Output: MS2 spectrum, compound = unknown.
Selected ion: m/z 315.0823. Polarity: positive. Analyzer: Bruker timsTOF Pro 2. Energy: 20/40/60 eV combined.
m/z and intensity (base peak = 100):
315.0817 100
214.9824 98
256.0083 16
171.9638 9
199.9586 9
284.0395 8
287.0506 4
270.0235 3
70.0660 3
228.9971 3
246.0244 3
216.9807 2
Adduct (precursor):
[M+H]+
So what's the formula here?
C12H19BrN4O
Compound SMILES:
CC(C)c1n[nH]c(C(=O)N(C)C2CCNC2)c1Br
Annotated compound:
4-bromo-N-methyl-3-(propan-2-yl)-N-(pyrrolidin-3-yl)-1H-pyrazole-5-carboxamide
